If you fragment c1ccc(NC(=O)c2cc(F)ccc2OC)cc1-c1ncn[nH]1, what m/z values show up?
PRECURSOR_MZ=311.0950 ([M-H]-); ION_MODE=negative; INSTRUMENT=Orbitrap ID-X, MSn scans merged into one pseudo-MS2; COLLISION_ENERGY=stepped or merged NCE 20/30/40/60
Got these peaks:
high [over 30%]: m/z 185.047 [C9H5N4O-]
mid [5 to 30%]: m/z 311.094 [C16H12FN4O2-], 41.998 [CNO-], 111.025 [C6H4FO-], 183.012, 142.041 [C8H4N3-]
low [up to 5%]: m/z 115.030, 119.050 [C8H7O-], 156.033, 157.041, 158.059 [C8H6N4-], 95.030 [C6H4F-]
